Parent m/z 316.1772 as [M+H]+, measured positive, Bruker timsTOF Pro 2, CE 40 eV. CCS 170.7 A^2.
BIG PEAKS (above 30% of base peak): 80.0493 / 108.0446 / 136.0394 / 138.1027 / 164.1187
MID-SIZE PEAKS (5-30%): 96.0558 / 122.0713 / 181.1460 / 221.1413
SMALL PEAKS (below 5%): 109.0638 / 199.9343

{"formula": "C16H21N5O2", "precursor_ion": "C16H22N5O2+", "fragments": "164.1187 C9H14N3+, 138.1027 C7H12N3+, 136.0394 C7H6NO2+, 108.0446 C6H6NO+, 80.0493 C5H6N+", "smiles": "CC(NC(=O)Cn1ccccc1=O)c1nnc2n1CCCCC2", "name": "2-(2-oxo-1,2-dihydropyridin-1-yl)-N-(1-{5H,6H,7H,8H,9H-[1,2,4]triazolo[4,3-a]azepin-3-yl}ethyl)acetamide"}
